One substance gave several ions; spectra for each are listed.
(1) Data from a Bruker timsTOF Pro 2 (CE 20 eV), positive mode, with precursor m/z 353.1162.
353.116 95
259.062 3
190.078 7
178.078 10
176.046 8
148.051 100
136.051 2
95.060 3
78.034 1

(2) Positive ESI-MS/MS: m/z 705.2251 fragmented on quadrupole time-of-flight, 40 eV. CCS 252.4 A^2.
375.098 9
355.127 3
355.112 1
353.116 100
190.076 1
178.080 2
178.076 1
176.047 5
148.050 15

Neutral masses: 352.1089 from 353.1162 as [M+H]+; 352.1089 from 705.2251 as [2M+H]+.
{"formula": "C17H13FN6O2", "fragments": "from the [M+H]+ precursor, 190.078 C10H9FN3+, 178.078 C9H9FN3+, 176.046 C8H6N3O2+", "smiles": "O=C(Cn1nc2ccccn2c1=O)Nc1ccc(-n2cccn2)c(F)c1"}
